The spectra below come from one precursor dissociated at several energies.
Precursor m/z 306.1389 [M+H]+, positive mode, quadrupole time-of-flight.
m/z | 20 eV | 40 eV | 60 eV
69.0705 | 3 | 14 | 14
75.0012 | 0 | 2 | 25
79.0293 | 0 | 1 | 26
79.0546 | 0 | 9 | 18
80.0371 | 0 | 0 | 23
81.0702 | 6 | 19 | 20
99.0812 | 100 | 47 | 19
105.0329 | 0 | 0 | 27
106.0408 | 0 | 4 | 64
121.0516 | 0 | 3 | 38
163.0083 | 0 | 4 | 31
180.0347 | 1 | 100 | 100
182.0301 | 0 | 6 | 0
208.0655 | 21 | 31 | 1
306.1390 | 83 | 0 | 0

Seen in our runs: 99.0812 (C6H11O+) tops the low-energy scan, 180.0347 (C6H6N5S+) tops the high-energy scan.
1. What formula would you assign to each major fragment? 208.0655 C8H10N5S+; 180.0347 C6H6N5S+; 163.0083 C6H3N4S+; 99.0812 C6H11O+; 81.0702 C6H9+; 80.0371 C4H4N2+; 79.0546 C6H7+; 79.0293 C4H3N2+
2. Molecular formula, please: C14H19N5OS
3. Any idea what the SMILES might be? n1nc(SCC2CCOCC2)n(CC)c1-c1cnccn1
4. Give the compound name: 2-(4-ethyl-5-{[(oxan-4-yl)methyl]sulfanyl}-4H-1,2,4-triazol-3-yl)pyrazine
